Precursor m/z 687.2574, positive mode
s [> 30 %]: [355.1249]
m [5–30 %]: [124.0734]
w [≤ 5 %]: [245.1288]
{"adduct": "[2M+Na]+", "formula": "C15H19F3N2O3", "fragments": "124.0734 C5H11NNaO+", "smiles": "COc1ccc(C(NC(=O)N2CCCC2CO)C(F)(F)F)cc1", "name": "2-(hydroxymethyl)-N-[2,2,2-trifluoro-1-(4-methoxyphenyl)ethyl]pyrrolidine-1-carboxamide", "instrument": "Bruker timsTOF Pro 2", "collision_energy": "60 eV", "ccs": "241.6"}
